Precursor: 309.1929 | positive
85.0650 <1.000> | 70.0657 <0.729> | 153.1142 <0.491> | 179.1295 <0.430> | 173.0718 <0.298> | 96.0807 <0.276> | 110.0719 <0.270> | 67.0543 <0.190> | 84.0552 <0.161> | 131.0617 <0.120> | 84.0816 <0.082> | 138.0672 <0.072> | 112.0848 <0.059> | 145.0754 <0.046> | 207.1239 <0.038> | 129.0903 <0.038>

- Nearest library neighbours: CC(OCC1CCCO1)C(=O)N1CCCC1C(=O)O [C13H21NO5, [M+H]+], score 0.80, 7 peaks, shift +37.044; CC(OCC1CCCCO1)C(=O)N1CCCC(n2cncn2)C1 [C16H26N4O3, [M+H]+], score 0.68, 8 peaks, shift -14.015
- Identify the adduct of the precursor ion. [M+H]+
- Formula: C15H24N4O3
- Diagnostic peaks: 70.0657 = pyrrolinium (proline/pyrrolidine immonium)
- Substructure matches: amide; secondary amine; pyrrolidine; pyrazole
- Structure, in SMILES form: CC(OCC1CCCO1)C(=O)Nc1ccn(C2CCNC2)n1
- Which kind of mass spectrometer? Bruker timsTOF Pro 2
- Which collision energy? 40 eV
- CCS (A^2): 176.1
